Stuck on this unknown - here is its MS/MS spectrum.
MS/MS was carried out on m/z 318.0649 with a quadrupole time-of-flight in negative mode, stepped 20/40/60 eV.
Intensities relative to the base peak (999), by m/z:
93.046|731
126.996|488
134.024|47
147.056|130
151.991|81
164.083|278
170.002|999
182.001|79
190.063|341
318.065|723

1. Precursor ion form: [M-H]-
2. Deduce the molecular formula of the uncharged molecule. C15H14ClN3O3
3. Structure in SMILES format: O=C(CCNC(=O)c1ccc(O)c(Cl)c1)Nc1ccncc1
